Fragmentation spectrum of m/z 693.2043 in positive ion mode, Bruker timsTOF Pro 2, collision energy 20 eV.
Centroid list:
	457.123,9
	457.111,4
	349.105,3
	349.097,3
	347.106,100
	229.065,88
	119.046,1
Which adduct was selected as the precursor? [2M+H]+. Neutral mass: 346.0987. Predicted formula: C17H18N2O4S. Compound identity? 3-(2,3-dihydro-1-benzofuran-3-yl)-1-[(4-methanesulfonylphenyl)methyl]urea. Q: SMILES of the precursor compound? CS(=O)(=O)c1ccc(CNC(=O)NC2COc3ccccc32)cc1.
